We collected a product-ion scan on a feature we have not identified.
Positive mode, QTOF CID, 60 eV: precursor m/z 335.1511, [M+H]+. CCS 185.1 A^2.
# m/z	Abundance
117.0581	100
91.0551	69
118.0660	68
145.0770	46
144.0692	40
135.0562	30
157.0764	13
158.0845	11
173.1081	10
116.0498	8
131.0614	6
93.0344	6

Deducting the [M+H]+ adduct from the precursor gives 335.1511 - 1.0073 = 334.1438 Da.
The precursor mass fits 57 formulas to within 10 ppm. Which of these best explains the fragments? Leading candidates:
C16H19FN4O3 -0.9 ppm, 100%
C19H18N4O2 +2.5 ppm, 100%
C14H19ClN8 +5.1 ppm, 100%
The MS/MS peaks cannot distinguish C19H18N4O2 from C14H19ClN8. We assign C19H18N4O2 (+2.5 ppm error, RDBE 13).
Product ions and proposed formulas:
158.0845 C10H10N2+, loss of C9H9N2O2
157.0764 C10H9N2+, loss of C9H10N2O2
145.0770 C9H9N2+, loss of C10H10N2O2
144.0692 C9H8N2+, loss of C10H11N2O2
135.0562 C7H7N2O+, loss of C12H12N2O
118.0660 C8H8N+, loss of C11H11N3O2
117.0581 C8H7N+, loss of C11H12N3O2
Annotated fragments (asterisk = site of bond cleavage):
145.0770 *C(c1cccnc1)N(*)C1CC1
144.0692 *C(c1cccnc1)N(*)C1CC1
135.0562 *Nc1nc2ccccc2o1
Taken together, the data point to O=C1CC(Nc2nc3ccccc3o2)C(c2cccnc2)N1C1CC1 (C19H18N4O2).
